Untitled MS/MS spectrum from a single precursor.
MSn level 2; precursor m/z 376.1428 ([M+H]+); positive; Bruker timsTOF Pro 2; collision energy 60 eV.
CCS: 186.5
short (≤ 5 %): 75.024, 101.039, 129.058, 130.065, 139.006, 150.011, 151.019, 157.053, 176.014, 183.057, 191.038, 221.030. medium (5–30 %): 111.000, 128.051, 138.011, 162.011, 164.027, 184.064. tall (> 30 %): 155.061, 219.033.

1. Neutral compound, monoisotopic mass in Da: 375.1350
2. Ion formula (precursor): C19H23ClN3O3+
3. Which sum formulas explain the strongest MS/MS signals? 219.033 C11H8ClN2O+; 162.011 C9H5ClN+; 155.061 C10H7N2+; 128.051 C9H6N+; 111.000 C6H4Cl+
4. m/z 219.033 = C11H8ClN2O+
5. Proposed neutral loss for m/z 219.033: C8H15NO2
6. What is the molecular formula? C19H22ClN3O3
7. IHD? 10
8. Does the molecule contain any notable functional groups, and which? carboxylic acid, amide, benzene ring, piperidine, pyrazole, aryl chloride
9. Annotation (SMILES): C1(CCC(=O)O)CCCN(C(=O)c2nn(-c3ccccc3Cl)cc2C)C1
